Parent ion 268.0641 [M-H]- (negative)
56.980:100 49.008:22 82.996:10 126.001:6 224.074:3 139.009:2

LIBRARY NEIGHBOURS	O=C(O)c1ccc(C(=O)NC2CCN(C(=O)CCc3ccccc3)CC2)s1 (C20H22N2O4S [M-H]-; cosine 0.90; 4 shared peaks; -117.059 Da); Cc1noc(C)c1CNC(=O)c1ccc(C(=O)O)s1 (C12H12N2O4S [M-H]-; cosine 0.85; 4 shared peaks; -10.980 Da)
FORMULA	C12H15NO4S
GROUPS	carboxylic acid; amide; thiophene
SMILES	C(=O)(NCC1CCCOC1)c1ccc(C(=O)O)s1
INSTRUMENT	Orbitrap ID-X
COLLISION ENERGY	NCE 60%
